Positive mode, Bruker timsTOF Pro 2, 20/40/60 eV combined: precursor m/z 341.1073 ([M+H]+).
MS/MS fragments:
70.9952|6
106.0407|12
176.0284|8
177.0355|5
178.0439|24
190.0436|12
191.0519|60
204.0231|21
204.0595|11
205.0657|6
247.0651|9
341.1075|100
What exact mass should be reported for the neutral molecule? 340.0994. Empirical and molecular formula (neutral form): C17H16N4O2S. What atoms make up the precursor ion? C17H17N4O2S+. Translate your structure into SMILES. Cc1nc(-c2ncccn2)sc1C(=O)NCCOc1ccccc1.
